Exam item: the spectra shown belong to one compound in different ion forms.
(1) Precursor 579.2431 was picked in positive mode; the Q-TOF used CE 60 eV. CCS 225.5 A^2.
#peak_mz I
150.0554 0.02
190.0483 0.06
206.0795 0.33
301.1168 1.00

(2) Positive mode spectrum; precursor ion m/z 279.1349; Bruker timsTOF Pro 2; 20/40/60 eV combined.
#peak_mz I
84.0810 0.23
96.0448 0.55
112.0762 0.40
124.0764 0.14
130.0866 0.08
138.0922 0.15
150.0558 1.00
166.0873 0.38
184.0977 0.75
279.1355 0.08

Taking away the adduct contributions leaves 278.1269 from 579.2431 as [2M+Na]+; 278.1276 from 279.1349 as [M+H]+.
MolecularFormula: C14H18N2O4. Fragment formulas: from the [M+H]+ precursor, 184.0977 C9H14NO3+; 166.0873 C9H12NO2+; 150.0558 C8H8NO2+; 112.0762 C6H10NO+; 96.0448 C5H6NO+. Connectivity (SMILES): O=C(O)C1CCCN(C(=O)CCn2ccccc2=O)C1. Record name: 1-[3-(2-oxo-1,2-dihydropyridin-1-yl)propanoyl]piperidine-3-carboxylic acid.
